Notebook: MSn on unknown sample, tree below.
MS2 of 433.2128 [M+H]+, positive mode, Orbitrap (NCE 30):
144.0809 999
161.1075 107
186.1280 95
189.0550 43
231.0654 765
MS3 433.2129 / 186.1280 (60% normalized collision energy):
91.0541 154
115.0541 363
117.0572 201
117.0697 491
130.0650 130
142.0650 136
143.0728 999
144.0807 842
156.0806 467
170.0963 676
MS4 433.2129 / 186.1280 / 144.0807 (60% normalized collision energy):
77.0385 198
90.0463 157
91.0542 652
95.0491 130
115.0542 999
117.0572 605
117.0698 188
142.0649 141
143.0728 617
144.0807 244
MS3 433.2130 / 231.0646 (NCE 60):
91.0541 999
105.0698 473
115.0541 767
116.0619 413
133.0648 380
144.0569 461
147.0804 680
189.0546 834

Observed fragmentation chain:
C26H29N2O4+, minus C13H18N2 gives C13H11O4+
1. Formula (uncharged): C26H28N2O4
2. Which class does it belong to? Phenylpropanoids and polyketides / Coumarins and derivatives
3. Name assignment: N-[2-(1H-indol-3-yl)ethyl]-3-[4-methyl-2-oxo-7-(propan-2-yloxy)-2H-chromen-6-yl]propanamide
4. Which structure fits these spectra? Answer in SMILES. c1(OC(C)C)cc2oc(=O)cc(C)c2cc1CCC(=O)NCCc1c[nH]c2ccccc12
